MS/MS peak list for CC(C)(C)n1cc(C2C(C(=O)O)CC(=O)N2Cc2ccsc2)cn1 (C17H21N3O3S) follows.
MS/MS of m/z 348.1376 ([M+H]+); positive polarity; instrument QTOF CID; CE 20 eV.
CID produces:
strong (>30%): 208.0721 292.0753
medium (5-30%): 97.0115 179.0456 348.1386
weak (<5%): 248.0862 274.0656
